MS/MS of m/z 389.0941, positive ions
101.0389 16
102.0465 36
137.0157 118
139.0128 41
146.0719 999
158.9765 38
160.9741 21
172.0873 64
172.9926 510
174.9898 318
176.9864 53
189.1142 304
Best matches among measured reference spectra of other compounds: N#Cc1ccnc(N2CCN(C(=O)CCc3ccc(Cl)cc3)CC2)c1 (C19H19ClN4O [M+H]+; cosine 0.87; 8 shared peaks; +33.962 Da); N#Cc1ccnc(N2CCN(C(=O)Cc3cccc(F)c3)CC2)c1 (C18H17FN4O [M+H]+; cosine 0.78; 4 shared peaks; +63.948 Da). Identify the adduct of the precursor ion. [M+H]+. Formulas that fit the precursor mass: C15H18F5O4P (+1.4 ppm), C19H18Cl2N4O (+2.7 ppm), C11H21N2O11P (-3.8 ppm), C12H23ClFN4O3PS (-8.5 ppm); 187 CHNOPSFCl formulas within 10 ppm. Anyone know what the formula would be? C19H18Cl2N4O. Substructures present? amide; nitrile; benzene ring; pyridine; piperazine; aryl chloride. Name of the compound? 2-{4-[3-(2,3-dichlorophenyl)propanoyl]piperazin-1-yl}pyridine-4-carbonitrile. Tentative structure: N#Cc1ccnc(N2CCN(C(=O)CCc3cccc(Cl)c3Cl)CC2)c1. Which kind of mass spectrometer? Bruker timsTOF Pro 2. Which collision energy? 40 eV. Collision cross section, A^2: 181.8.
